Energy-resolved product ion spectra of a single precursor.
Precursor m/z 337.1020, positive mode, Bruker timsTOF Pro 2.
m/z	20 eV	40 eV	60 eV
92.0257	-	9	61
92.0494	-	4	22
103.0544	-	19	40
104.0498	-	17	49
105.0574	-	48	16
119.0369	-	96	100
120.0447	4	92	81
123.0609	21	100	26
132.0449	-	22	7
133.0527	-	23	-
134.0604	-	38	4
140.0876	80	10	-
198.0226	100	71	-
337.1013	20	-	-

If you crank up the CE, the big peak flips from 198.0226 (C8H8NO3S+) to 119.0369 (C7H5NO+).
- Which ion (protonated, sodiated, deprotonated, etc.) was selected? [M+H]+
- What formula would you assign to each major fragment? 198.0226 C8H8NO3S+, 140.0876 C8H11FN+, 134.0604 C8H8NO+, 133.0527 C8H7NO+, 132.0449 C8H6NO+, 123.0609 C8H8F+, 120.0447 C7H6NO+, 119.0369 C7H5NO+
- Formula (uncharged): C16H17FN2O3S
- Structure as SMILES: CS(=O)(=O)Nc1ccccc1C(=O)NCCc1ccccc1F
- Name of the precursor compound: N-[2-(2-fluorophenyl)ethyl]-2-methanesulfonamidobenzamide
